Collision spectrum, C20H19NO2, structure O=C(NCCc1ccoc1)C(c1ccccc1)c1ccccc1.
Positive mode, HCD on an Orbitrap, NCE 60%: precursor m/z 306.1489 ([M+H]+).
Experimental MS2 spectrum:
65.0386,10
67.0543,89
95.0493,86
106.0653,71
134.0604,8
152.0625,18
165.0706,19
167.0862,100
